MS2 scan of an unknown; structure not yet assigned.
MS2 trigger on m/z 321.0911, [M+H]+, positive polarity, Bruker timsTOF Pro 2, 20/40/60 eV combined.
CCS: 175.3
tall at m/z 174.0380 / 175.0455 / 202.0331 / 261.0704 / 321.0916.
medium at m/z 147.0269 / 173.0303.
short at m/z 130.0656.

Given [M+H]+, one obtains M = 321.0911 - 1.0073 = 320.0838 Da.
How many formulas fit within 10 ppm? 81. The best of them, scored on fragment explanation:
C8H13F5N6S -1.4 ppm, 54%
C16H12N6S -1.8 ppm, 54%
C9H15F3N2O7 +2.1 ppm, 98%
C15H16N2O4S +2.3 ppm, 100%
Coverage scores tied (C15H16N2O4S, C9H15F3N2O7); formula set to C15H16N2O4S (+2.3 ppm, RDBE 9).
Consistent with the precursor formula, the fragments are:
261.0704 C13H13N2O2S+, loss of C2H4O2
202.0331 C11H8NOS+, loss of C4H9NO3
175.0455 C10H9NS+, loss of C5H8NO4
174.0380 C10H8NS+, loss of C5H9NO4
173.0303 C10H7NS+, loss of C5H10NO4
Structural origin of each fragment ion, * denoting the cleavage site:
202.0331 *C(=O)c1ccc(-c2cccs2)nc1C
175.0455 *c1ccc(-c2cccs2)nc1C
174.0380 *c1ccc(-c2cccs2)nc1C
173.0303 *c1ccc(-c2cccs2)nc1C
Everything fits 2-methoxy-3-{[2-methyl-6-(thiophen-2-yl)pyridin-3-yl]formamido}propanoic acid, C15H16N2O4S, SMILES COC(CNC(=O)c1ccc(-c2cccs2)nc1C)C(=O)O.
